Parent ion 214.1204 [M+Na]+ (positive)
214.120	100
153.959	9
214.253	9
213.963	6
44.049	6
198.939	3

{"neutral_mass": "191.1310", "formula": "C12H17NO", "fragments": "44.049 C2H6N+", "rdbe": "5", "smiles": "CCN(CC)C(=O)c1cccc(C)c1", "name": "Diethyltoluamide", "instrument": "Orbitrap ID-X", "collision_energy": "NCE 15%"}
